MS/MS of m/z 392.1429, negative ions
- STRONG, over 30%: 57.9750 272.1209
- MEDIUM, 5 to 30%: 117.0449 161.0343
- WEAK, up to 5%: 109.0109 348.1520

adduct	[M-H]-
candidate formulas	C13H29ClFN3O5S (+0.3 ppm), C12H29FN3O6PS (+0.8 ppm), C24H24ClNO2 (+1.6 ppm), C22H23N3O2S (-2.3 ppm), C18H19N9S (+4.5 ppm); 62 CHNOPSFCl formulas within 5 ppm
formula	C22H23N3O2S
fragments	348.1520 C21H22N3S-, 117.0449 C7H5N2-, 57.9750 CNS-
neutral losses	CO2 (carbon dioxide) to 348.1520
groups	carboxylic acid; aniline nitrogen; benzene ring
smiles	Cc1cccc(NC2=NC(=S)N(c3cccc(C(=O)O)c3)C23CCCCC3)c1
instrument	Orbitrap ID-X
collision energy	NCE 45%
